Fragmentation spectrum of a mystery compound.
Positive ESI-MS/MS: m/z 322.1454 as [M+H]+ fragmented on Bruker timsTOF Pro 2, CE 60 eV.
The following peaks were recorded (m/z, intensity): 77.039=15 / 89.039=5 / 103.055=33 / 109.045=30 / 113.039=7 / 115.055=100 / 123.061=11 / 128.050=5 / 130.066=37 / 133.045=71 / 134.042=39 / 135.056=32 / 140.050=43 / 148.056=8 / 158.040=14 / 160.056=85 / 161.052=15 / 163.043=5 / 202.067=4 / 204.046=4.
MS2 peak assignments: 160.056 C10H7FN+, 140.050 C10H6N+, 134.042 C8H5FN+, 133.045 C9H6F+, 130.066 C9H8N+, 115.055 C9H7+, 109.045 C7H6F+, 103.055 C8H7+
Looking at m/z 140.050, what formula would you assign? C10H6N+
Best-fit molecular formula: C17H20FNO4
Molecule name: 6-fluoro-2-[2-(1-methoxycyclobutyl)acetyl]-1,2,3,4-tetrahydroisoquinoline-7-carboxylic acid
Resolved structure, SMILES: COC1(CC(=O)N2CCc3cc(F)c(C(=O)O)cc3C2)CCC1
